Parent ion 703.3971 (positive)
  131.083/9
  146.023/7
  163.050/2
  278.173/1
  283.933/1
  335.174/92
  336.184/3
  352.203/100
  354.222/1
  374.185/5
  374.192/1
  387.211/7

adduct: [2M+H]+
neutral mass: 351.1947
formula: C21H25N3O2
smiles: NC(=O)Nc1cccc(C(=O)N2CCC(CCc3ccccc3)CC2)c1
name: {3-[4-(2-phenylethyl)piperidine-1-carbonyl]phenyl}urea
instrument: Bruker timsTOF Pro 2
collision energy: 60 eV
ccs: 266.9
